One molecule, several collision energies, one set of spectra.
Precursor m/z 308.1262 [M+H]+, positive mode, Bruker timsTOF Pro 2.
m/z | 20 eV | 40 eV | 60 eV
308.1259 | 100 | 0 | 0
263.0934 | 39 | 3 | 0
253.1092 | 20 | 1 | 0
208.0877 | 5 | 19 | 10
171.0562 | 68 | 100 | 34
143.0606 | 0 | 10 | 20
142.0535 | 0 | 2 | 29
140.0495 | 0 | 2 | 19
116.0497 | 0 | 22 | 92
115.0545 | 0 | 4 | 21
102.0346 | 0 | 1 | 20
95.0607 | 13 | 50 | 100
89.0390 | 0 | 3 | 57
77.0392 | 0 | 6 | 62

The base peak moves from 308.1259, C15H14N7O+, at the lowest energy to 95.0607, C5H7N2+, at the highest.
1. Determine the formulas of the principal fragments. 95.0607 C5H7N2+; 77.0392 C6H5+
2. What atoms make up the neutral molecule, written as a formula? C15H13N7O
3. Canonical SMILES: Cn1ccnc1Cn1nnc2c(cnn2-c2ccccc2)c1=O
